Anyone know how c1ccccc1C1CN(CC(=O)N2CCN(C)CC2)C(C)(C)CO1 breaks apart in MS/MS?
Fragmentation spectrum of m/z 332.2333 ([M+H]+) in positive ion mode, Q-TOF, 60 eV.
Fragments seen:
Weak: 84.0693	90.0475	99.0928	119.0733	134.0970 | Medium: 77.0400	79.0558	101.1086	103.0552 | Strong: 91.0556	105.0709	115.0552	117.0582	130.0662	132.0816
